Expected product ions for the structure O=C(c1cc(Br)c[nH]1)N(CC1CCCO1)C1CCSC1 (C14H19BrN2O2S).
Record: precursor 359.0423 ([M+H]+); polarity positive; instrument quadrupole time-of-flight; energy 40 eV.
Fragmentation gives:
**Dominant** 87.026; 188.110
**Intermediate** 85.010; 85.064; 171.940
**Minor** 102.094
CCS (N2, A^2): 174.4
